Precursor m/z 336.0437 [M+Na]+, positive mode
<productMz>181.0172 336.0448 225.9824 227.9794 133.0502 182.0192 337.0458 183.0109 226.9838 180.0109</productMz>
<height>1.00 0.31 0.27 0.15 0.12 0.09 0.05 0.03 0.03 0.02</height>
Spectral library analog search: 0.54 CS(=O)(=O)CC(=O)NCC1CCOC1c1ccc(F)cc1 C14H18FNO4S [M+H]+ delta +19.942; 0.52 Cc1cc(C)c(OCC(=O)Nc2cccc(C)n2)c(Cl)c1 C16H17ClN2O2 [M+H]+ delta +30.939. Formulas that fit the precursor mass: C9H13F2N3O5S (+0.3 ppm), C14H16ClNO3S (+1.7 ppm), C10H14F3N3OS2 (+4.6 ppm), C6H15Cl2F2N5O3 (+7.9 ppm); 71 CHNOPSFCl formulas within 10 ppm. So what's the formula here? C14H16ClNO3S. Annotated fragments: 225.9824 C8H8ClNaO2S+; 181.0172 C6H8NNaO2S+; 133.0502 C6H8NNaO+. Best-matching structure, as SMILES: COc1ccc(CS(=O)Cc2nc(C)c(C)o2)c(Cl)c1. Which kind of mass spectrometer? Bruker timsTOF Pro 2. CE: 20 eV. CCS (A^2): 174.2.
